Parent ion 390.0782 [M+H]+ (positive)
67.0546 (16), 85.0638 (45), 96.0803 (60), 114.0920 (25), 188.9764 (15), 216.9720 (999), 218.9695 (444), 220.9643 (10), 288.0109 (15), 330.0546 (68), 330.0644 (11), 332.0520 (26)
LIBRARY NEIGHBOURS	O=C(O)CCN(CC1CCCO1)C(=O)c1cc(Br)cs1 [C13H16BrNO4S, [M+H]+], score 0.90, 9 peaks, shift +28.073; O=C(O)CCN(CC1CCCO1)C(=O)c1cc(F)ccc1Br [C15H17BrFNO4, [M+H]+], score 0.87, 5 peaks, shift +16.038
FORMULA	C16H20ClNO6S
FRAGMENTS	330.0546 C14H17ClNO4S+; 216.9720 C8H6ClO3S+; 96.0803 C6H10N+
SMILES	CS(=O)(=O)c1ccc(Cl)c(C(=O)N(CCC(=O)O)CC2CCCO2)c1
INSTRUMENT	Bruker timsTOF Pro 2
COLLISION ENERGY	40 eV
CCS	181.4
